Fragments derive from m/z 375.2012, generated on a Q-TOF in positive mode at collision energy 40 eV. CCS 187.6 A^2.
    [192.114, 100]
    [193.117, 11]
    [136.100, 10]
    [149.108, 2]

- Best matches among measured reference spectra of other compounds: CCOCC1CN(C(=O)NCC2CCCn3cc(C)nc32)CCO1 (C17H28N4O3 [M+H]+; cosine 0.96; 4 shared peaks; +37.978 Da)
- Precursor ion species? [M+H]+
- MolecularFormula: C17H25F3N4O2
- SMILES: COC1(C(F)(F)F)CCN(C(=O)NCC2CCCn3cc(C)nc32)CC1
